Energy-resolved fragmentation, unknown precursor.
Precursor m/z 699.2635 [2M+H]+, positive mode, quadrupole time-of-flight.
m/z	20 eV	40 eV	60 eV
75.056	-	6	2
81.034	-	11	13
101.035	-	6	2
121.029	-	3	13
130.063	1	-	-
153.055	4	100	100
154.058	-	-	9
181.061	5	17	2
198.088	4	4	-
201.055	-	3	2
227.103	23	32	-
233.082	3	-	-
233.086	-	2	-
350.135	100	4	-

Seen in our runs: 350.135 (C16H20N3O6+) tops the low-energy scan, 153.055 (C8H9O3+) tops the high-energy scan.
Formula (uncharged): C16H19N3O6
Predicted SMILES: COC(=O)c1cc(CNC(=O)CNC(=O)NCc2ccco2)oc1C
Compound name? methyl 5-{[2-({[(furan-2-yl)methyl]carbamoyl}amino)acetamido]methyl}-2-methylfuran-3-carboxylate
